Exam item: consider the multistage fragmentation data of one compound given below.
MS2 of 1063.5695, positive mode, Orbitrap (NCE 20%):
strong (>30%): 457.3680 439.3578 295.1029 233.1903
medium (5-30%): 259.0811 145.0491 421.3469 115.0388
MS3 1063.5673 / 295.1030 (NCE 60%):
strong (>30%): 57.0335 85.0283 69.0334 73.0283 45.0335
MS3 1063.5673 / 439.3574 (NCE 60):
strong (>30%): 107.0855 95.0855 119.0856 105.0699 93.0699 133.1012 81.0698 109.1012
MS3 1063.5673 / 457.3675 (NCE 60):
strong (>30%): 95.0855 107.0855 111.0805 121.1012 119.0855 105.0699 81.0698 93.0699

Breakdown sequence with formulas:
C52H87O22+, minus C41H68O13 gives C11H19O9+
C52H87O22+, minus C22H40O20 gives C30H47O2+
C52H87O22+, minus C22H38O19 gives C30H49O3+
{"adduct": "[M+H]+", "formula": "C52H86O22", "smiles": "CC1(C)CCC23COC4(CCC5C6(C)CCC(OC7OCC(OC8OC(CO)C(O)C(O)C8OC8OCC(O)C(O)C8O)C(O)C7OC7OC(CO)C(O)C(O)C7O)C(C)(CO)C6CCC5(C)C4(C)CC2O)C3C1", "name": "desglucoanagalloside B", "main_family": "Primulaceae"}
